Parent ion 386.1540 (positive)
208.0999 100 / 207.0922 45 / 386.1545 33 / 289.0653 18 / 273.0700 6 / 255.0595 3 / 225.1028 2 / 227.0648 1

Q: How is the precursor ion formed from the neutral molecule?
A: [M+H]+
Q: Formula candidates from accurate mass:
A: C20H23N3O3S (+1.8 ppm), C13H26ClFN5O3P (+5.6 ppm), C17H19N7O4 (-8.1 ppm); 104 CHNOPSFCl formulas within 10 ppm
Q: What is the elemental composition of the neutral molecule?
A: C20H23N3O3S
Q: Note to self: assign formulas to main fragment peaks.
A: 273.0700 C14H13N2O2S+; 207.0922 C14H11N2+
Q: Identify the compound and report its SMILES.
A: Cc1ccn2cc(-c3cccc(S(=O)(=O)N4CC(C)OC(C)C4)c3)nc2c1
Q: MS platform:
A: Bruker timsTOF Pro 2
Q: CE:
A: 40 eV
Q: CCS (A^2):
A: 203.6
